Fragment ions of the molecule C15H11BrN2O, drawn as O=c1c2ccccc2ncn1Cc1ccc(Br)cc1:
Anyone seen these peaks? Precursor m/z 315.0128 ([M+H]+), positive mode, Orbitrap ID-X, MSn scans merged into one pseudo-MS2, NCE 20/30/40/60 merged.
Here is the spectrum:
(315.0129, 18)|(168.9648, 100)|(90.0463, 51)|(89.0385, 50)|(64.0307, 3)|(63.0228, 10)
